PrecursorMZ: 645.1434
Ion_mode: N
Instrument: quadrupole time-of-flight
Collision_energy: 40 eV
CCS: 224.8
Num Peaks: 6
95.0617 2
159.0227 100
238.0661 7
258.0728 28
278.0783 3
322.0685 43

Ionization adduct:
[2M-H]-
Suggest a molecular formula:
C11H15F2N3O4S
What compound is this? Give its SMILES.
N1(S(=O)(=O)c2cnn(CC)c2)CCC(C(=O)O)C(F)(F)C1
Identify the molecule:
1-[(1-ethyl-1H-pyrazol-4-yl)sulfonyl]-3,3-difluoropiperidine-4-carboxylic acid
